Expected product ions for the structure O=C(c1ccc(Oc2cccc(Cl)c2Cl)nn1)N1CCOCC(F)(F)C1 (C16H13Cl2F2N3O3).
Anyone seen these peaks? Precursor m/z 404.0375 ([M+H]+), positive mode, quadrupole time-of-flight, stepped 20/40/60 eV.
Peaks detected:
120.0261 13 C4H4F2NO+
132.9613 39
148.0080 8
160.9562 25
182.9769 28
238.9714 14
266.9728 25 C11H5Cl2N2O2+
404.0383 100 C16H14Cl2F2N3O3+
